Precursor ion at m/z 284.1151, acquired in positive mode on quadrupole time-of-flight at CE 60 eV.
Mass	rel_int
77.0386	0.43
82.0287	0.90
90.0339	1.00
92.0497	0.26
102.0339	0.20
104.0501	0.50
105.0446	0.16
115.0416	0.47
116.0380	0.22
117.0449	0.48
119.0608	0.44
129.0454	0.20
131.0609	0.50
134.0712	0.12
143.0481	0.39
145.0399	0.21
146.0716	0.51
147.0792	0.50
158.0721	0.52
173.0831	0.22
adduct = [M+H]+
neutral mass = 283.1069
formula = C14H13N5O2
diagnostic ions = 77.0386 = phenyl
rdbe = 11
smiles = Cc1cc(C(=O)Nc2cccc(-c3ncn(C)n3)c2)on1
